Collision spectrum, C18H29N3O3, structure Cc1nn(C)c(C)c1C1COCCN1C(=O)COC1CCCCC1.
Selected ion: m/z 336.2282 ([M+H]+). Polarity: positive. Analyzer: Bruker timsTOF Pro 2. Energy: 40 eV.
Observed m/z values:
	83.086 36
	86.060 46
	100.076 9
	102.055 69
	111.092 11
	123.092 4
	144.066 27
	153.103 100
	196.145 5
	254.150 5
